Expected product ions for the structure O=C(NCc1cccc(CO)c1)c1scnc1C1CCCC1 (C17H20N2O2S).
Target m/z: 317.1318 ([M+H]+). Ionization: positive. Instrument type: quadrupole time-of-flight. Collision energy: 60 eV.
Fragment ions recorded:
strong (>30%): 77.0392 [C6H5+] 91.0547 [C7H7+] 98.0064 [C4H4NS+] 105.0704 [C8H9+] 112.0220 [C5H6NS+] 121.0652 [C8H9O+] 154.0694 [C8H12NS+]
medium (5-30%): 79.0547 [C6H7+]
CCS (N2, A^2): 177.5
